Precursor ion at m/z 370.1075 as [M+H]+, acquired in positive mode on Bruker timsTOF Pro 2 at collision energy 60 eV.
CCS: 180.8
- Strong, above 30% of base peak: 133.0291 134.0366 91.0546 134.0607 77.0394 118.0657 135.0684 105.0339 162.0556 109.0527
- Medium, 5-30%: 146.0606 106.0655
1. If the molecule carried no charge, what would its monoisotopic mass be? 369.0995
2. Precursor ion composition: C15H20N3O6S+
3. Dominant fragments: 162.0556 C9H8NO2+; 135.0684 C8H9NO+; 134.0607 C8H8NO+; 133.0291 C8H5O2+; 118.0657 C8H8N+; 105.0339 C7H5O+; 91.0546 C7H7+; 77.0394 C6H5+
4. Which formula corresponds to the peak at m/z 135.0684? C8H9NO+
5. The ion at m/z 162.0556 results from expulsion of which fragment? C6H12N2O4S
6. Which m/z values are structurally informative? 105.0339 = benzoyl; 77.0394 = phenyl
7. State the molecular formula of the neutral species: C15H19N3O6S
8. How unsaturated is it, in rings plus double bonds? 8
9. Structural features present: amide; imide; methoxy; sulfonamide; benzene ring
10. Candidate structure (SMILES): COc1ccc(S(=O)(=O)NC2CC(=O)N(C)C2=O)cc1C(=O)N(C)C
